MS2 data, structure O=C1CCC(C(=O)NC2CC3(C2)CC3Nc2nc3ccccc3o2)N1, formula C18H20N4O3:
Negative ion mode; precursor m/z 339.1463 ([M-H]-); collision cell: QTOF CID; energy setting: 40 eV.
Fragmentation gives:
strong (>30%): 132.033 [C7H4N2O-]; 133.041 [C7H5N2O-]. medium (5-30%): 82.031 [C4H4NO-]; 109.041 [C5H5N2O-]; 118.030 [C7H4NO-]; 127.052 [C5H7N2O2-]; 159.057 [C9H7N2O-]; 199.088 [C12H11N2O-]. weak (<5%): 108.045 [C6H6NO-]; 153.066 [C7H9N2O2-]; 193.099 [C10H13N2O2-].
Collision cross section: 178.4
